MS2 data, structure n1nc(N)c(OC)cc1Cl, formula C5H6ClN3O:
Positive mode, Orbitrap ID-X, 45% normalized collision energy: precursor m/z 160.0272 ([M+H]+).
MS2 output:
43.0289   11; 57.0445   16; 68.0128   62; 103.9895   100; 117.0087   23; 117.9927   21; 145.0037   91; 160.0273   45
